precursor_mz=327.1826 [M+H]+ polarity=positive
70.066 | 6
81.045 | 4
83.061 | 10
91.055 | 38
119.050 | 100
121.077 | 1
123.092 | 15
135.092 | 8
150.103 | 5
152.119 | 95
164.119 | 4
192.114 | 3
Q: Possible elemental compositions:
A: C13H25F3N4S (+0.4 ppm), C18H22N4O2 (+3.2 ppm), C14H27FO7 (+3.8 ppm); 32 CHNOPSFCl formulas within 10 ppm
Q: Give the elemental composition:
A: C18H22N4O2
Q: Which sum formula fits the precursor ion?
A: C18H23N4O2+
Q: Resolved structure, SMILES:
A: Cc1ccccc1C(=O)NCC(=O)N1CCCC(c2ccn[nH]2)C1
Q: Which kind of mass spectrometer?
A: Bruker timsTOF Pro 2
Q: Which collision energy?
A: 40 eV
Q: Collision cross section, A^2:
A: 175.7
